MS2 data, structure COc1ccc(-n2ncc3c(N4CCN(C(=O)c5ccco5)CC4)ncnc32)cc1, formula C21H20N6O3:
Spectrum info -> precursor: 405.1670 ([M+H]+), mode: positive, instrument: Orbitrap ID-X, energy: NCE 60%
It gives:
peak_mz: 95.0124, 164.0705, 138.0548, 268.1200, 253.0963, 70.0648, 225.1016
Int.: 100, 17, 13, 4, 3, 3, 2
ann: C5H3O2+, C9H10NO2+, C7H8NO2+, C14H14N5O+, -, C4H8N+, -
